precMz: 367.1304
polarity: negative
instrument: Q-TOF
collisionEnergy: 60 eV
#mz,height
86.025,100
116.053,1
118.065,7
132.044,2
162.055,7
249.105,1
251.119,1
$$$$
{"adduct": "[M-H]-", "candidate_formulas": "C13H25F4O5P (+0.3 ppm), C20H20N2O5 (+1.2 ppm), C9H24F3N6O2PS (+1.5 ppm), C25H20O3 (-9.7 ppm); 105 CHNOPSFCl formulas within 10 ppm", "formula": "C20H20N2O5", "fragments": "162.055 C9H8NO2-, 118.065 C8H8N-, 86.025 C3H4NO2-", "smiles": "c1c(C(=O)Nc2cccc(CCOC(C)=O)c2)cccc1N1CCOC1=O"}
